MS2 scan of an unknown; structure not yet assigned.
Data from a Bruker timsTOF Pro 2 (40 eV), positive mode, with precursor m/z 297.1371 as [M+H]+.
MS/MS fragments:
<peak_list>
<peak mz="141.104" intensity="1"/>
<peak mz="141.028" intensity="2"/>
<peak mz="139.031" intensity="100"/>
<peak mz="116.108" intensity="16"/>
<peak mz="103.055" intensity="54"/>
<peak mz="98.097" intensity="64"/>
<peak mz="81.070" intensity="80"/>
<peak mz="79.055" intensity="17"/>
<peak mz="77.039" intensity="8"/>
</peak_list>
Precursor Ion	C15H22ClN2O2+
Fragments	139.031 C8H8Cl+; 116.108 C6H14NO+; 103.055 C8H7+; 98.097 C6H12N+; 81.070 C6H9+; 79.055 C6H7+; 77.039 C6H5+
Formula	C15H21ClN2O2
Rdbe	6
Smiles	C1(O)CCCC1CNC(=O)NC(C)c1ccccc1Cl
Name	1-[(1R)-1-(2-chlorophenyl)ethyl]-3-{[(1R,2S)-2-hydroxycyclopentyl]methyl}urea
